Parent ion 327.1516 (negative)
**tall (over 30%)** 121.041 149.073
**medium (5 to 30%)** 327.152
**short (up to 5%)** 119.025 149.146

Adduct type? [M-H]-. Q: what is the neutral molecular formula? C19H21FN2O2. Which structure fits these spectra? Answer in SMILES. CC(CC(=O)N1CCCc2cc[nH]c(=O)c21)Cc1cccc(F)c1. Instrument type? Bruker timsTOF Pro 2. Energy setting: 20/40/60 eV combined. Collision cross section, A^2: 180.5.
